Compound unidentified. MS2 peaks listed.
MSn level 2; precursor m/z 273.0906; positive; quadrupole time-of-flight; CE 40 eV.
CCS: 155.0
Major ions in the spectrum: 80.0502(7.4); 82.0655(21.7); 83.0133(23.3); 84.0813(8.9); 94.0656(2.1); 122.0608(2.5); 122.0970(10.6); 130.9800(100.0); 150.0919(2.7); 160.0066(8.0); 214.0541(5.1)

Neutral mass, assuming [M+H]+: 273.0906 - 1.0073 = 272.0833 Da.
Candidates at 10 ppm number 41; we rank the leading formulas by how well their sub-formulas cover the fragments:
C11H16N2O4S +0.9 ppm, 100%
C10H14FN4O2P -1.9 ppm, 100%
C11H14ClFN4O -2.5 ppm, 100%
C9H18F2N2OS2 +1.7 ppm, 84%
Equal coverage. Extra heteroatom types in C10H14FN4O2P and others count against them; C11H16N2O4S stands (+0.9 ppm, RDBE 5).
Main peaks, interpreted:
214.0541 C9H12NO3S+, loss of C2H5NO
160.0066 C5H6NO3S+, loss of C6H11NO
130.9800 C4H3O3S+, loss of C7H14N2O
84.0813 C5H10N+, loss of C6H7NO4S; tetrahydropyridinium (piperidine type)
82.0655 C5H8N+, loss of C6H9NO4S
80.0502 C5H6N+, loss of C6H11NO4S
Fragments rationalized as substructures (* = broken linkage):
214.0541 *C1CCN(S(=O)(=O)c2ccco2)CC1
130.9800 *S(=O)(=O)c1ccco1
84.0813 *C1CCN(*)CC1
82.0655 *C1CCN(*)CC1
In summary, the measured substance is CNC(=O)C1CCN(S(=O)(=O)c2ccco2)CC1, of composition C11H16N2O4S.
